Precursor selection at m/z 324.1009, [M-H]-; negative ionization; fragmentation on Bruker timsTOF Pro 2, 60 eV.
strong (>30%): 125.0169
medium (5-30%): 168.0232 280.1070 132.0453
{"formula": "C16H20ClNO4", "rdbe": "7", "smiles": "Cc1cc(C(=O)NCC2(CC(=O)O)CCOCC2)ccc1Cl"}
